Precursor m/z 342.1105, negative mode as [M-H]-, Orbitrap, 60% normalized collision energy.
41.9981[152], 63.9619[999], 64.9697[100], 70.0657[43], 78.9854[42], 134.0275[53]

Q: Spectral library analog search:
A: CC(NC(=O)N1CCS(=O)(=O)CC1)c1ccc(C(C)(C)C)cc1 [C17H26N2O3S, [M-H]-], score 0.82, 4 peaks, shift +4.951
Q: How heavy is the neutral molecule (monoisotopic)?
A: 343.1177
Q: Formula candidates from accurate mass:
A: C12H20F3N3O3S (+0.1 ppm), C14H18FN3O6 (-0.5 ppm), C9H19ClFN7O4 (+1.9 ppm); 29 CHNOPSFCl formulas within 5 ppm
Q: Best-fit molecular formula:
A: C12H20F3N3O3S
Q: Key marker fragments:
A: 41.9981 = cyanate
Q: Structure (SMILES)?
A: O=C(NCC1CCN(CC(F)(F)F)C1)N1CCS(=O)(=O)CC1
